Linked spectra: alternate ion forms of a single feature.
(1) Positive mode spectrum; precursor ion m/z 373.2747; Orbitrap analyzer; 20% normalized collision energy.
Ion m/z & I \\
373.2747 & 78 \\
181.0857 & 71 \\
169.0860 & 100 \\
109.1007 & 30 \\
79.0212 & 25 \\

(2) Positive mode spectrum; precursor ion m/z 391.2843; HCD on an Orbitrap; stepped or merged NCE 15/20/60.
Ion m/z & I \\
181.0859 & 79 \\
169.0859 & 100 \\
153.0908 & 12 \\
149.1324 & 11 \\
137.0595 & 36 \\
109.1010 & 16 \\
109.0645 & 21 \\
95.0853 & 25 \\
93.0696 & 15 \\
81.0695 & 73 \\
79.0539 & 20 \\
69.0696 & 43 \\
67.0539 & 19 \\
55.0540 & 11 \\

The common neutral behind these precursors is 390.2780 from 373.2747 as [M+H-H2O]+; 390.2770 from 391.2843 as [M+H]+.
- Molecular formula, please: C24H38O4
- Dominant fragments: from the [M+H]+ precursor, 181.0859 C10H13O3+, 169.0859 C9H13O3+, 137.0595 C8H9O2+, 81.0695 C6H9+, 69.0696 C5H9+
- Compound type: Prenol lipids
- Give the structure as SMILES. COC1=C(OC)C(O)C(CC=C(C)CCC=C(C)CCC=C(C)C)C(C)C1=O
- Compound: antroquinonol
